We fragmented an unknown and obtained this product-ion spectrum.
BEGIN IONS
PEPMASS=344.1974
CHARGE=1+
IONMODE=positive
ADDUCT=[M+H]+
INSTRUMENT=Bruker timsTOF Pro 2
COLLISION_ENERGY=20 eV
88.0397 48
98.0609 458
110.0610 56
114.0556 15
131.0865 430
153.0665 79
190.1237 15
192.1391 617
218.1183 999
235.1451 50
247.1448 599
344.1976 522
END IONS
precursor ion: C19H26N3O3+
formula: C19H25N3O3
rdbe: 9
smiles: Cc1noc(C)c1CNC(=O)N1CCOC(CCc2ccccc2)C1
